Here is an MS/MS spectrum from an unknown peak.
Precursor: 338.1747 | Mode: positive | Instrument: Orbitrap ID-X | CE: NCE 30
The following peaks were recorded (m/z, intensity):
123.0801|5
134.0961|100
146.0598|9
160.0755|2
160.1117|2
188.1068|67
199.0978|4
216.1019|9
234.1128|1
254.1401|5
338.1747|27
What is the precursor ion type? [M+H]+. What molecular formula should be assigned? C21H23NO3. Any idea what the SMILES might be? Cc1ccc(OC(=O)C2CC(=O)N(c3ccc(C)c(C)c3)C2)cc1C.
